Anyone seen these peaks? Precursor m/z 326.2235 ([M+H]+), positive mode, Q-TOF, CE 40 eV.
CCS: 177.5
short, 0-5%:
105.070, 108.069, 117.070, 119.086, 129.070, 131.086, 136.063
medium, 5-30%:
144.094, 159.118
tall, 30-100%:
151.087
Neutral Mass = 325.2154
Fragments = 159.118 C12H15+, 151.087 C8H11N2O+, 144.094 C11H12+, 136.063 C7H8N2O+, 131.086 C10H11+
Formula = C20H27N3O
Smiles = Cc1ccc(C)c(C2CCCN2C(=O)c2cc(C(C)C)n(C)n2)c1
